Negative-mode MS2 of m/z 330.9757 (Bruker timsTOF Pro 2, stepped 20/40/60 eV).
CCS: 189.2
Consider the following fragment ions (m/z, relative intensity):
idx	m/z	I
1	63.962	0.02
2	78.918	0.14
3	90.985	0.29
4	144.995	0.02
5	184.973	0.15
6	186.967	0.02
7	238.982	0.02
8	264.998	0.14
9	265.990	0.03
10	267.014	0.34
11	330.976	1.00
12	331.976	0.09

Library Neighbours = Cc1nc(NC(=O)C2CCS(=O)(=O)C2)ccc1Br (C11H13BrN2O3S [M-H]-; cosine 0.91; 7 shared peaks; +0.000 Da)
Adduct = [M-H]-
Formula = C11H13BrN2O3S
Precursor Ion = C11H12BrN2O3S-
Rdbe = 6
Smiles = Cc1cc(NC(=O)C2CCS(=O)(=O)C2)ncc1Br
